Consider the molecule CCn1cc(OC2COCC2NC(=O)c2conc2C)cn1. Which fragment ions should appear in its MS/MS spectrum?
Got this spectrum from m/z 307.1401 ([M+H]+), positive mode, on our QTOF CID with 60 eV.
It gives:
small	78.0352	81.0447
medium	80.0501	85.0397	97.0400	109.0400	110.0245	113.0716	125.0720
large	82.0291
